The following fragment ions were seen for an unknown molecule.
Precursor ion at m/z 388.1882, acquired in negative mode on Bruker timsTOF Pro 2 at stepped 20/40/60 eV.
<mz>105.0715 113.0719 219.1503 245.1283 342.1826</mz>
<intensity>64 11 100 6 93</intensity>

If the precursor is [M+HCOO]-, then M = 388.1882 - 44.9982 = 343.1900 Da.
Mass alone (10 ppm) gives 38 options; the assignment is C19H25N3O3, error +1.2 ppm, RDBE 9.
Peak-by-peak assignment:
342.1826 C19H24N3O3-, loss of formic acid from the adduct (CH2O2)
245.1283 C14H17N2O2-, loss of C6H9NO3
219.1503 C13H19N2O-, loss of C7H7NO4
113.0719 C5H9N2O-, loss of C15H17NO4
105.0715 C8H9-, loss of C12H17N3O5
Answer: 2-({[(furan-2-yl)methyl]carbamoyl}amino)-N-[2-methyl-1-(2-methylphenyl)propan-2-yl]acetamide; C19H25N3O3; Cc1ccccc1CC(C)(C)NC(=O)CNC(=O)NCc1ccco1
